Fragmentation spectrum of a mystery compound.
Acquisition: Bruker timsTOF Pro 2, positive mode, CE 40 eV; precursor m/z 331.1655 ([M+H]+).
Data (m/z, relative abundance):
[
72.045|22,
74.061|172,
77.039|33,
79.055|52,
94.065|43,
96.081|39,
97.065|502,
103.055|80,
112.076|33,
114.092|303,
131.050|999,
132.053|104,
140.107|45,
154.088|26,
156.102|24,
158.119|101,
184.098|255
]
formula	C18H22N2O4
smiles	O=C(NCc1coc2ccccc12)N1CCOC2(CCCOC2)C1
name	N-[(1-benzofuran-3-yl)methyl]-1,8-dioxa-4-azaspiro[5.5]undecane-4-carboxamide
